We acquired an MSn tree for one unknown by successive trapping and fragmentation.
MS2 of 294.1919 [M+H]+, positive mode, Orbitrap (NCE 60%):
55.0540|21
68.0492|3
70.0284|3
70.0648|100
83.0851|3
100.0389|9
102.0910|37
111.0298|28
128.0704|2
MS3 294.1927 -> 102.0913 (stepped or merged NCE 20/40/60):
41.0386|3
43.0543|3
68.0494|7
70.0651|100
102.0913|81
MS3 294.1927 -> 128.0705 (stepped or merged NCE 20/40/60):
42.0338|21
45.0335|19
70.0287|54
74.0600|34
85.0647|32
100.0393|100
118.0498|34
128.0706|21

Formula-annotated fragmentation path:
C14H24N5O2+ -(C9H12N4O)-> C5H12NO+
C14H24N5O2+ -(C8H14N4)-> C6H10NO2+
Formula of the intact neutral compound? C14H23N5O2. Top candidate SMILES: COC1CCN(C(=O)Nc2ncn(C3CCCCC3)n2)C1.
